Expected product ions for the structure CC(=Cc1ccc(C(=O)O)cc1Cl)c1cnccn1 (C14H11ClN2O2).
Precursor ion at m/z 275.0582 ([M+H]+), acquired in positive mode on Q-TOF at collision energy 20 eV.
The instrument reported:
193.077 35 C13H9N2+
195.093 2 C13H11N2+
221.072 3 C14H9N2O+
229.053 2 C13H10ClN2+
239.082 81 C14H11N2O2+
257.049 54 C14H10ClN2O+
275.059 100 C14H12ClN2O2+
